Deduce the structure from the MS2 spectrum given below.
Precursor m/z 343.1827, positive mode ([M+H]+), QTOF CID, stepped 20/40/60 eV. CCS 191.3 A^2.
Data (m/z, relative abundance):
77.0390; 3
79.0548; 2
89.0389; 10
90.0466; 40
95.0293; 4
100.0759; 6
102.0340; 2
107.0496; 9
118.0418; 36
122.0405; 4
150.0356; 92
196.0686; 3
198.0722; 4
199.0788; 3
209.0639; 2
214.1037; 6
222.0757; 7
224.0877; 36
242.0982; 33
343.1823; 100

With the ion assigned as [M+H]+, the free molecule has mass 343.1827 - 1.0073 = 342.1754.
Accurate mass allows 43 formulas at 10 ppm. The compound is C20H23FN2O2 (+3.1 ppm, 10 rings plus double bonds).
Main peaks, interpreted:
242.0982 C15H13FNO+, loss of C5H11NO
224.0877 C15H11FN+, loss of C5H13NO2
214.1037 C14H13FN+, loss of C6H11NO2
150.0356 C8H5FNO+, loss of C12H19NO
118.0418 C8H6O+, loss of C12H18FN2O
107.0496 C7H7O+, loss of C13H17FN2O
100.0759 C5H10NO+, loss of C15H14FNO; methylene-morpholinium
90.0466 C7H6+, loss of C13H18FN2O2
89.0389 C7H5+, loss of C13H19FN2O2
These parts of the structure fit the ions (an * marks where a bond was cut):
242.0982 *Cc1ccc(C(=O)Nc2cc(F)ccc2C)cc1
150.0356 *C(=O)Nc1cc(F)ccc1C
118.0418 *Cc1ccc(C(*)=O)cc1
107.0496 *C(=O)c1ccc(*)cc1
It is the C20H23FN2O2 compound drawn as Cc1ccc(F)cc1NC(=O)c1ccc(CN2CCOC(C)C2)cc1.
